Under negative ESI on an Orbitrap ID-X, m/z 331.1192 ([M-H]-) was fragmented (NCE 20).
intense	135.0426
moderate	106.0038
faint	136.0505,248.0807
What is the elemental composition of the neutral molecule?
C19H16N4O2
What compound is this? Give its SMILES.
CCc1nc(C#N)c(NN=Cc2cccc(Oc3ccccc3)c2)o1
